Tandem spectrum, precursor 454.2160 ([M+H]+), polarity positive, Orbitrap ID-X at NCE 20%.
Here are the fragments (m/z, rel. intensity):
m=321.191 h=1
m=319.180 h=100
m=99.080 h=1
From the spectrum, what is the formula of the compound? C25H31N3O3S
Which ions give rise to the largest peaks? 319.180 C21H23N2O+
In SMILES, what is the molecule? O=S1(=O)CCN(Cc2cc(NCC3CCOCC3)c3[nH]c(-c4ccccc4)cc3c2)CC1
